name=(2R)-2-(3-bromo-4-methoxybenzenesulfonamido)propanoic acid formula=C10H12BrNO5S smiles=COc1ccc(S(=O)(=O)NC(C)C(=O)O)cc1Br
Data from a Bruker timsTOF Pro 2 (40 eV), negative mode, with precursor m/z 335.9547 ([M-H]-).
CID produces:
78.919: 100, 248.921: 35, 263.934: 33, 154.950: 20, 184.950: 5, 184.960: 5
